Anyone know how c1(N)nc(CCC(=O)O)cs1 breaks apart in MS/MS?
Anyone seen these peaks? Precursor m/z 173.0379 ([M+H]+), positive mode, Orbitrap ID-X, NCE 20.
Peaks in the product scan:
113.016 14 C4H5N2S+
127.032 10 C5H7N2S+
155.027 100 C6H7N2OS+
173.038 19 C6H9N2O2S+
